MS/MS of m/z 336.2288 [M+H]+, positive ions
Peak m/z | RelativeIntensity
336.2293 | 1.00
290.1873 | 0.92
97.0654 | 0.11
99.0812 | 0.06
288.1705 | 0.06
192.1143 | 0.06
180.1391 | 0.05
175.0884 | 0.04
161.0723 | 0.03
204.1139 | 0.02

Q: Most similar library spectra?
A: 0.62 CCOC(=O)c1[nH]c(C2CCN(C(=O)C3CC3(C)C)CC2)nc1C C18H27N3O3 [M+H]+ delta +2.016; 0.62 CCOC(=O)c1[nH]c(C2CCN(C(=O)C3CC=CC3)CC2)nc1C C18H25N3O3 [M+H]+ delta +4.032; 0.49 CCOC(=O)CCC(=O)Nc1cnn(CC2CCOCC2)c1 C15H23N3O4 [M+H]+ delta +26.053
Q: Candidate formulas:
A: C18H29N3O3 (+1.9 ppm), C16H31F2N3S (+2.5 ppm), C16H28F3N3O (+9.2 ppm); 16 CHNOPSFCl formulas within 10 ppm
Q: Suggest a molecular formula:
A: C18H29N3O3
Q: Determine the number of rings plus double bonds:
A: 6
Q: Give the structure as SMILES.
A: CCOC(=O)c1[nH]c(C2CCN(CC3CCOCC3)CC2)nc1C
Q: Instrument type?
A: Bruker timsTOF Pro 2
Q: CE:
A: stepped 20/40/60 eV
Q: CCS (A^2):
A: 184.3
